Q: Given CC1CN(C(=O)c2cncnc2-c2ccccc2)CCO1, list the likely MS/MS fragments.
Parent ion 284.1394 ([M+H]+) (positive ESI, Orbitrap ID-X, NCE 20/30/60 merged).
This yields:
[53.0021,8] = C3HO+
[72.0806,4] = C4H10N+
[82.0649,2] = C5H8N+
[99.0676,3] = C5H9NO+
[100.0755,11] = C5H10NO+
[103.0540,7]
[104.0493,15]
[115.0540,14]
[128.0493,12]
[130.0650,39]
[140.0494,4] = C10H6N+
[146.0599,16]
[155.0602,2] = C10H7N2+
[156.0443,5]
[157.0759,3] = C10H9N2+
[158.0598,37]
[183.0552,67] = C11H7N2O+
[185.0707,89] = C11H9N2O+
[256.1444,7] = C15H18N3O+
[284.1392,100] = C16H18N3O2+
